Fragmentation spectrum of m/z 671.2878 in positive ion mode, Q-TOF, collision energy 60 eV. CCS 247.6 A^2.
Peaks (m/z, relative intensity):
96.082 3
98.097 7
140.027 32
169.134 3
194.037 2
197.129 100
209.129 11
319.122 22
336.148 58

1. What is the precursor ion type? [2M+H]+
2. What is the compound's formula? C17H22ClN3O2
3. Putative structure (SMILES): NCC1CCCN(C(=O)C2CC(=O)N(c3ccccc3Cl)C2)C1
